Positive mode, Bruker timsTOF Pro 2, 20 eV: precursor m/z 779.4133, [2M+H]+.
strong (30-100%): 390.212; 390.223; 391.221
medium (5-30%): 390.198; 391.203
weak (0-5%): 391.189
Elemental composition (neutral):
C20H25F2N5O
